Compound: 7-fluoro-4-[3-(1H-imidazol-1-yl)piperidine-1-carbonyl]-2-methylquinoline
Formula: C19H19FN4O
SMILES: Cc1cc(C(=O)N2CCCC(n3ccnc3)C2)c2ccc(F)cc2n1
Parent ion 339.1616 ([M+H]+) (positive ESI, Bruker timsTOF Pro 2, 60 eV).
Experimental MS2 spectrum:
99.0232:0.031;
119.0288:0.104;
133.0454:0.329;
134.0407:0.408;
140.0491:0.157;
158.0410:0.152;
160.0563:1.000;
188.0524:0.044
